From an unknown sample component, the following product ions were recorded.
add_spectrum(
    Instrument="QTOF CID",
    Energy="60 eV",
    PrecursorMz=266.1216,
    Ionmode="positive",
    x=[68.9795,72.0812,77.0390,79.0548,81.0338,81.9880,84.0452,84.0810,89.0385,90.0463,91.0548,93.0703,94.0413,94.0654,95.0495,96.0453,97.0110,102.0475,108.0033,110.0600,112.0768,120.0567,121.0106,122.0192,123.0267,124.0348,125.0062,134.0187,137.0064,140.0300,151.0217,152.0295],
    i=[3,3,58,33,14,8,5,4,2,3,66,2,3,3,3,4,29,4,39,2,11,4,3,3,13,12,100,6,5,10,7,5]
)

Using [M+H]+, the arithmetic 266.1216 - 1.0073 gives 265.1143 Da for M.
Formula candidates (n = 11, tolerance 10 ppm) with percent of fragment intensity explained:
C14H19NO2S +2.5 ppm, 100%
C9H14F3N5O -2.7 ppm, 47%
C9H20ClN5S +5.8 ppm, 48%
C7H16FN7OS +8.4 ppm, 97%
C14H19NO2S is favoured by the fragmentation data (+2.5 ppm; RDBE 6).
Can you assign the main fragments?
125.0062 C6H5OS+, loss of C8H15NO
108.0033 C6H4S+, loss of C8H16NO2
97.0110 C5H5S+, loss of C9H15NO2
91.0548 C7H7+, loss of C7H13NO2S
81.0338 C5H5O+, loss of C9H15NOS
79.0548 C6H7+, loss of C8H13NO2S
77.0390 C6H5+, loss of C8H15NO2S; phenyl
Annotation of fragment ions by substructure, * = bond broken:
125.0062 *Oc1ccc(S*)cc1
108.0033 *Sc1ccc(*)cc1
79.0548 *c1ccc(*)cc1
77.0390 *c1ccc(*)cc1
Taken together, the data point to CSc1ccc(OC(C)C(=O)NC2CC2C)cc1 (C14H19NO2S).
